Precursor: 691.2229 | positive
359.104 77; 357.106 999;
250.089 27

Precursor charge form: [2M+Na]+. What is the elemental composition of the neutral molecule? C14H20F2N2O3S. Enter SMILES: CCCCC(=O)Nc1cc(NS(=O)(=O)CCC)c(F)cc1F. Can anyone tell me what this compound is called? N-[2,4-difluoro-5-(propane-1-sulfonamido)phenyl]pentanamide. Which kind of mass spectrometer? Bruker timsTOF Pro 2. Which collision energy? 20/40/60 eV combined. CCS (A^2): 246.7.
